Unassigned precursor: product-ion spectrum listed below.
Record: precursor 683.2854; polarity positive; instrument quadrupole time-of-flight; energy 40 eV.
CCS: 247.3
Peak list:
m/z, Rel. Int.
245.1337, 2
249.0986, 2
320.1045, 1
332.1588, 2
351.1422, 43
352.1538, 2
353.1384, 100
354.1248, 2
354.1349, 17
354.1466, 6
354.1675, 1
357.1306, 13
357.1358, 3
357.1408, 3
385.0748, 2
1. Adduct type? [2M+Na]+
2. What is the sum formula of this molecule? C20H18N4O
3. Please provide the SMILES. O=C(NCc1nccn1Cc1ccccc1)c1cccc2cc[nH]c12
